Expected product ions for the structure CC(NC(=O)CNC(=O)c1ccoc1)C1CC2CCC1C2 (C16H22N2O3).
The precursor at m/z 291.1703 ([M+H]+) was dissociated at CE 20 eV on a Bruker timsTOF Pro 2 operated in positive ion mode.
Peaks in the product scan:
above 30% of base peak: 123.1177	124.0400	140.1441	152.0350
5-30%: 81.0702	95.0131	169.0611	291.1703
below 5%: 67.0544	151.0509	273.1600
Collision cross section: 173.9
